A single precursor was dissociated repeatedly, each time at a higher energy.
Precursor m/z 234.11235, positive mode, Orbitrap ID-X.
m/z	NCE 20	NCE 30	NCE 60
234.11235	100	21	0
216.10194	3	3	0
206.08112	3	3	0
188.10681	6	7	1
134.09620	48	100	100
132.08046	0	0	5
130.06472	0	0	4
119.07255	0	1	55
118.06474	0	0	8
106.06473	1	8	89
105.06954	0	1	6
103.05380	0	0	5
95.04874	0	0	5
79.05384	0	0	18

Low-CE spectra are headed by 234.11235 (C13H16NO3+); high-CE spectra are headed by 134.09620 (C9H12N+).
ADDUCT: [M+H]+
FRAGMENTS: 134.09620 C9H12N+, 119.07255 C8H9N+, 106.06473 C7H8N+, 79.05384 C6H7+
FORMULA: C13H15NO3
SMILES: CCc1ccccc1N1CC(C(=O)O)CC1=O
